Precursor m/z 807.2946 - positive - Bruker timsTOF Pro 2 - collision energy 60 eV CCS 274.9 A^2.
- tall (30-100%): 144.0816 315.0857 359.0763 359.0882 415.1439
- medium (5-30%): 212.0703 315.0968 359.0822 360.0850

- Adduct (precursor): [2M+Na]+
- MONOISOTOPIC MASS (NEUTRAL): 392.1518
- Determine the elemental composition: C18H24N4O4S
- In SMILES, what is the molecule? c1c(CNC(=O)OC(C)(C)C)ccc2c1CCC2NS(=O)(=O)c1cn[nH]c1
